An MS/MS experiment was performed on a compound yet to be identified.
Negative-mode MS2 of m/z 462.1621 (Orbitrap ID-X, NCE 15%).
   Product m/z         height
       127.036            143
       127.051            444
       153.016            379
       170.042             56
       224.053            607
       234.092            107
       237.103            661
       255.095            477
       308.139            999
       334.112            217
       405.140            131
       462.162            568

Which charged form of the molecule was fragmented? [M-H]-. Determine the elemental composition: C26H23F2N3O3. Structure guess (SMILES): CC(NC(=O)Cc1cc(F)cc(F)c1)C(=O)NC1C(=O)N(C)c2ccccc2-c2ccccc21.
